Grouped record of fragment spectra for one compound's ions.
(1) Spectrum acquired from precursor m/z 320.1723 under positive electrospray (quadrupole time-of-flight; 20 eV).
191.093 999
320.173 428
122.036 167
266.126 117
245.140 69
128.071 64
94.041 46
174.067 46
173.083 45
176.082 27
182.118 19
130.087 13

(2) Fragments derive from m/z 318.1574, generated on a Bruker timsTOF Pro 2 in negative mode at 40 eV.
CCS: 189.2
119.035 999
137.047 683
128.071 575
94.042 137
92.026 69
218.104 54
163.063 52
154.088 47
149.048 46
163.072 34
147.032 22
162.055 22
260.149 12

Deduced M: 319.1650 from 320.1723 as [M+H]+; 319.1647 from 318.1574 as [M-H]-.
Formula: C15H21N5O3
Fragments: from the [M+H]+ precursor, 266.126 C11H16N5O3+; 245.140 C13H17N4O+; 191.093 C9H11N4O+; 128.071 C6H10NO2+; 122.036 C5H4N3O+
Smiles: Nc1nccnc1C(=O)NC1CC(N(CC(=O)O)CC2CC2)C1
